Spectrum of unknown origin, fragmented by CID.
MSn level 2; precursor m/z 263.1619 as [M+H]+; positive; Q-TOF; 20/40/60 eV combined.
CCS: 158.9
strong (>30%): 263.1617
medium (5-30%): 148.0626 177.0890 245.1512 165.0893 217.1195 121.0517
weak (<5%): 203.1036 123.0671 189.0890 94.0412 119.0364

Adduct [M+H]+ -> M = 263.1619 - 1.0073 = 262.1546 Da
Against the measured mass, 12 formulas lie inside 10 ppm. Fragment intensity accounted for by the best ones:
C12H18N6O +1.6 ppm, 100%
C9H19FN6O2 -2.8 ppm, 92%
C10H23N4O2P -4.7 ppm, 89%
With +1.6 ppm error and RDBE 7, C12H18N6O fits the fragments better than the alternatives.
Product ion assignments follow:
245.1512 C12H17N6+, loss of water (H2O)
217.1195 C10H13N6+, loss of C2H6O
177.0890 C7H9N6+, loss of C5H10O
165.0893 C6H9N6+, loss of C6H10O
148.0626 C6H6N5+, loss of C6H13NO
Candidate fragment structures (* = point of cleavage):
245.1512 *CC1C(C)CCN1c1nc(N)nc2c1cnn2C
177.0890 *CN(*)c1nc(N)nc2c1cnn2C
165.0893 *N(*)c1nc(N)nc2c1cnn2C
148.0626 *c1nc(N)nc2c1cnn2C
The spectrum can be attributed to (1-{6-amino-1-methyl-1H-pyrazolo[3,4-d]pyrimidin-4-yl}-3-methylpyrrolidin-2-yl)methanol, C12H18N6O, N1(c2nc(N)nc3c2cnn3C)CCC(C)C1CO.
